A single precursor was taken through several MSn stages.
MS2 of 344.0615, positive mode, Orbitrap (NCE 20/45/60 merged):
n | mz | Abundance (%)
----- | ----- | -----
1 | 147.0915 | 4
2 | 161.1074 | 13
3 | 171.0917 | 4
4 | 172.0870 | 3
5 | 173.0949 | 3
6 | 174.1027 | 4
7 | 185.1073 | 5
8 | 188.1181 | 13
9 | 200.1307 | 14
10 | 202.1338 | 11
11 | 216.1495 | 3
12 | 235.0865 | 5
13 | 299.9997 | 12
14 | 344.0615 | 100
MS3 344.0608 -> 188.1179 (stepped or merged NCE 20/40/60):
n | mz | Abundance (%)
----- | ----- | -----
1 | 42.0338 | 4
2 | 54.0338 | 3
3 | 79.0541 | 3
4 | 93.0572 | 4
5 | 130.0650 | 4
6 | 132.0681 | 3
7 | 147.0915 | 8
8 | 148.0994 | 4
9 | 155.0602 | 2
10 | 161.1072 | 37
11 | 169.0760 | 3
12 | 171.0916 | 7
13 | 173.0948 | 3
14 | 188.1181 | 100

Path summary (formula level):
C13H19IN3+ -(C2H5I)-> C11H14N3+
1. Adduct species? [M+H]+
2. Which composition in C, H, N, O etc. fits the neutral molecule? C13H18IN3
3. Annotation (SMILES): n1c(C)c(I)c2nc(C)cc(C(CC)CC)n12
